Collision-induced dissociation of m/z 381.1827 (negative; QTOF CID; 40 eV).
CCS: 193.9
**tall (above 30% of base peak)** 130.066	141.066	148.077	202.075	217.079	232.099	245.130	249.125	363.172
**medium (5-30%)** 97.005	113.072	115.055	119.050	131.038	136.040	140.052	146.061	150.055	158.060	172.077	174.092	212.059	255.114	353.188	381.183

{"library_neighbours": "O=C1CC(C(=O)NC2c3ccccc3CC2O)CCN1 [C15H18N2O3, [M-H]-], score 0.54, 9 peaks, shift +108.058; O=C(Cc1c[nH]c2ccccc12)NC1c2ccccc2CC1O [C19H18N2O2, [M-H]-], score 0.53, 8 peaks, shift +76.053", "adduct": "[M-H]-", "formula": "C22H26N2O4", "fragments": "249.125 C13H17N2O3-; 245.130 C14H17N2O2-; 202.075 C11H10N2O2-; 141.066 C6H9N2O2-; 130.066 C9H8N-", "smiles": "COc1ccccc1C(=O)NC(C(=O)NC1c2ccccc2CC1O)C(C)C"}
